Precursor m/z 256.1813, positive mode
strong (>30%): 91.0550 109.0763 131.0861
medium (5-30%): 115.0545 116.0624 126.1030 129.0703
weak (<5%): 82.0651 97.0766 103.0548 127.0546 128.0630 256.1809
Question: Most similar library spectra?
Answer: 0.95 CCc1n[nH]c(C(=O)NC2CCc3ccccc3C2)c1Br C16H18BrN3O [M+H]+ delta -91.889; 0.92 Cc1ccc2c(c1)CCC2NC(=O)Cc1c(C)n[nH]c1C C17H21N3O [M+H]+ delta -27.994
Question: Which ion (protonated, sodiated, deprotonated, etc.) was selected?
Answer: [M+H]+
Question: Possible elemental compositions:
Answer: C16H21N3 (+1.9 ppm), C13H22FN3O (-2.6 ppm), C6H19F2N9 (+3.4 ppm), C10H23F2N3O2 (-7.1 ppm); 5 CHNOPSFCl formulas within 10 ppm
Question: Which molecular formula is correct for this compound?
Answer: C16H21N3
Question: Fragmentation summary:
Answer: 131.0861 C10H11+, 126.1030 C6H12N3+, 116.0624 C9H8+, 109.0763 C6H9N2+, 91.0550 C7H7+
Question: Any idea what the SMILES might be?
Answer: c1(C)n[nH]c(C)c1CNC1CCCc2ccccc21
Question: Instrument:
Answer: Bruker timsTOF Pro 2
Question: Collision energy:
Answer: 20/40/60 eV combined
Question: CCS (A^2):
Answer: 217.0
